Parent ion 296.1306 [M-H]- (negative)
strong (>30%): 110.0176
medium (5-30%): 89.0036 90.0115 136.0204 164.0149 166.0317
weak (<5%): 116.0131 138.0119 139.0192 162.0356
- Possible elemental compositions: C15H20FNO4 (+0.8 ppm), C12H21F2NO5 (-3.0 ppm), C12H20N5O2P (+8.1 ppm), C13H28ClNS2 (+9.1 ppm); 26 CHNOPSFCl formulas within 10 ppm
- Determine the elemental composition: C15H20FNO4
- Compute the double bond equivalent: 6
- Structure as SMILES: COC(=O)C(CC(C)C)N(C)C(=O)c1ccc(O)c(F)c1
- Instrument: Bruker timsTOF Pro 2
- Which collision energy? 60 eV
- CCS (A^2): 174.4
